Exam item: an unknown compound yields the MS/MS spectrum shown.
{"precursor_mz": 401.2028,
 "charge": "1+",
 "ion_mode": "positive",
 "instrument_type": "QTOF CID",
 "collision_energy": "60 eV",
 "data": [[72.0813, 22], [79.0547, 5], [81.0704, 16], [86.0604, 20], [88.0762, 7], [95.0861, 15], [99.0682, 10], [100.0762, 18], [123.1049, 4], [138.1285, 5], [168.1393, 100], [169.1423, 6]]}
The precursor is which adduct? [M+H]+. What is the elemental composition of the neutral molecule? C21H28N4O2S. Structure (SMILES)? Cc1ccc(CNC(=O)c2nnc(CN3CCOCC4(CCCC4)C3)s2)cc1.
